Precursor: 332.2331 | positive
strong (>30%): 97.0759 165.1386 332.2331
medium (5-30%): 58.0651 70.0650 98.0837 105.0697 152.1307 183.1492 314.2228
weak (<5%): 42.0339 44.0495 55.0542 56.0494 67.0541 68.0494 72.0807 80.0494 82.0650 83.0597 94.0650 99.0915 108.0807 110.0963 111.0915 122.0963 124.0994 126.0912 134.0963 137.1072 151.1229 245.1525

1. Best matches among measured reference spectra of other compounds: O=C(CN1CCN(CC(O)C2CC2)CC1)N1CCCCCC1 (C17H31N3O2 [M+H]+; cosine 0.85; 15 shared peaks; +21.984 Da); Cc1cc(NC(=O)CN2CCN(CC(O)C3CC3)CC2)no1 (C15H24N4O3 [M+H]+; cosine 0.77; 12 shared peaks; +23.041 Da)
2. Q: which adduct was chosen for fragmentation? [M+H]+
3. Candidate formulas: C19H29N3O2 (-0.5 ppm), C14H30ClN7 (+2.1 ppm), C14H29F4N3O (+3.5 ppm), C16H30FN3O3 (-3.9 ppm), C12H26FN9O (+4.2 ppm); 7 CHNOPSFCl formulas within 5 ppm
4. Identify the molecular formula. C19H29N3O2
5. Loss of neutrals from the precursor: H2O (water) to 314.2228
6. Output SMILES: Cc1ccc(CNC(=O)CN2CCN(CC(O)C3CC3)CC2)cc1
7. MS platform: Orbitrap ID-X
8. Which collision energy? stepped or merged NCE 20/30/45/60
